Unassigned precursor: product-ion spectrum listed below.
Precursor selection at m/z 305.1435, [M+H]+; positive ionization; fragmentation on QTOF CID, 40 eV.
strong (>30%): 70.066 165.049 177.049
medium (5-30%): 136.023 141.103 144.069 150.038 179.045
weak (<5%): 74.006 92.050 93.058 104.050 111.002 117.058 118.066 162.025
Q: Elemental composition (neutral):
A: C15H20N4OS
Q: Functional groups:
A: amide, tertiary amine, pyrrolidine, imidazole, thiazole
Q: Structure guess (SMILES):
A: O=C(NC)C1CCCN1Cc1c(C2CC2)nc2sccn12
